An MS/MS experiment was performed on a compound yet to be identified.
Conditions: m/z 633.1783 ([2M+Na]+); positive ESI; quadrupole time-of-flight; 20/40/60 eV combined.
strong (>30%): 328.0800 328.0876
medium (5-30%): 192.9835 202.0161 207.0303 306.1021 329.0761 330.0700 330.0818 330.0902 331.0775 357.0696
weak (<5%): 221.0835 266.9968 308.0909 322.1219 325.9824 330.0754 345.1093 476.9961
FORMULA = C15H16ClN3O2
GROUPS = amide; lactam; nitrile; benzene ring; aryl chloride
SMILES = C1CCC(N(C)C(=O)c2cc(C#N)ccc2Cl)C(=O)NC1
